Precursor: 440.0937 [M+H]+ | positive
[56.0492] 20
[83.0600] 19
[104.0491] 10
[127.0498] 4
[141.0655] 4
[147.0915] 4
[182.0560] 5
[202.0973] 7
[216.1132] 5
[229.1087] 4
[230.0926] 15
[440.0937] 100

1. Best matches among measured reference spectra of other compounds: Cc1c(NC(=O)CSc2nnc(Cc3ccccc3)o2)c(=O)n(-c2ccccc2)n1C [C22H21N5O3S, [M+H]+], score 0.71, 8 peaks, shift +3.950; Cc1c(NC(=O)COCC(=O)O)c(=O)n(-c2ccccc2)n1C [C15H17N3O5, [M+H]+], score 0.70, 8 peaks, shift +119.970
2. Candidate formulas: C21H18ClN5O2S (-1.3 ppm), C16H22ClNO11 (-3.9 ppm), C15H22ClF4NO5S (+4.8 ppm); 135 CHNOPSFCl formulas within 5 ppm
3. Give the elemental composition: C21H18ClN5O2S
4. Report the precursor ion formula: C21H19ClN5O2S+
5. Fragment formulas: 216.1132 C12H14N3O+; 104.0491 C7H6N+; 83.0600 C4H7N2+
6. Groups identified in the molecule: lactam; thioether; benzene ring; pyrazole; aryl chloride
7. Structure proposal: Cc1c(N=C2SCC(=O)N2N=Cc2ccccc2Cl)c(=O)n(-c2ccccc2)n1C
8. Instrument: Orbitrap ID-X
9. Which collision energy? stepped or merged NCE 20/45/60
